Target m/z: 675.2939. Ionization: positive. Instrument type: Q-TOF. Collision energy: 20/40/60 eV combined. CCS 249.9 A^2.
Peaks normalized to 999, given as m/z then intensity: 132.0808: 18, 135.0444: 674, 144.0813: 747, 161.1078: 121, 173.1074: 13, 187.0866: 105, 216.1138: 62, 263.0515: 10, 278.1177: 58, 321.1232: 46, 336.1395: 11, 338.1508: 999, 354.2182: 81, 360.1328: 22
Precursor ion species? [2M+H]+
Neutral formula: C19H19N3O3
Key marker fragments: 135.0444 = methylenedioxybenzyl or methoxybenzoyl
Functional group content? urea; benzene ring; indole
SMILES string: O=C(NCCc1c[nH]c2ccccc12)NCc1ccc2c(c1)OCO2
